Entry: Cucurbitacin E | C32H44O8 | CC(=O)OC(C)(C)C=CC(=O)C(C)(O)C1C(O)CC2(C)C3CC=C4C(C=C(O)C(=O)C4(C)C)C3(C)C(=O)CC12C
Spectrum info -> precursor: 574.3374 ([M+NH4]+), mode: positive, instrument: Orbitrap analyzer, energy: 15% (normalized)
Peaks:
497.2920 100 C30H41O6+
479.2802 35 C30H39O5+
139.0753 20 C8H11O2+
